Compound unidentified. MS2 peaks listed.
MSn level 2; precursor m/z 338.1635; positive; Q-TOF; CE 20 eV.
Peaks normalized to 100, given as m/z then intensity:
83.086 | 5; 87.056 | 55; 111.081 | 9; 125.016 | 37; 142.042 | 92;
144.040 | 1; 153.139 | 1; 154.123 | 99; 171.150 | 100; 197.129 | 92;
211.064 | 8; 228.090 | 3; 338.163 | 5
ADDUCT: [M+H]+
FORMULA: C17H24ClN3O2
NAME: N-[2-({[(2-chlorophenyl)methyl]carbamoyl}amino)ethyl]-2-cyclopentylacetamide
SMILES: O=C(CC1CCCC1)NCCNC(=O)NCc1ccccc1Cl
